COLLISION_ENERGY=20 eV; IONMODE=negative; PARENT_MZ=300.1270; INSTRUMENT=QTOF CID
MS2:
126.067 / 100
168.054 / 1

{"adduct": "[M-H]-", "neutral_mass": "301.1339", "candidate_formulas": "C12H25F2NOS2 (-1.0 ppm), C15H16FN5O (+1.3 ppm), C11H21F2NO6 (+1.9 ppm), C12H22F3NO2S (+6.4 ppm); 30 CHNOPSFCl formulas within 10 ppm", "formula": "C15H16FN5O", "fragments": "126.067 C5H8N3O-", "smiles": "CCCc1nnc(NCc2c[nH]nc2-c2ccccc2F)o1"}
